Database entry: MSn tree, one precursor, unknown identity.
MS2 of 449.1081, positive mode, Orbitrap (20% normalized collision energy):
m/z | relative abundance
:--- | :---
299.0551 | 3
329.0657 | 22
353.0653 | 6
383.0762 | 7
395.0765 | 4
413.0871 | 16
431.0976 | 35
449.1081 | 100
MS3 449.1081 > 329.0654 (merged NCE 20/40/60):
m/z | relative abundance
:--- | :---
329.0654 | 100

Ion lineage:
C21H21O11+ -(C4H8O4)-> C17H13O7+
{"adduct": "[M+H]+", "formula": "C21H20O11", "class": "Flavonoid glycosides", "np_class": "Shikimates and Phenylpropanoids; Flavonoids; Flavones", "smiles": "O=c1cc(-c2ccc(O)c(O)c2)oc2c(C3OC(CO)C(O)C(O)C3O)c(O)cc(O)c12", "name": "Orientin"}
